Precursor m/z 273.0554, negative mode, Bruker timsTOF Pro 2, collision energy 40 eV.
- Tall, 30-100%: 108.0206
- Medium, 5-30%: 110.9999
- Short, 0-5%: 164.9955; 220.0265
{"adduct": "[M-H]-", "neutral_mass": "274.0621", "precursor_ion": "C13H10ClN4O-", "fragments": "110.9999 C6H4Cl-; 108.0206 C4H2N3O-", "formula": "C13H11ClN4O", "rdbe": "10", "groups": "amide; nitrile; benzene ring; pyrazole; aryl chloride", "name": "4-chloro-N-[1-(2-cyanoethyl)-1H-pyrazol-3-yl]benzamide", "smiles": "c1(C(=O)Nc2ccn(CCC#N)n2)ccc(Cl)cc1"}
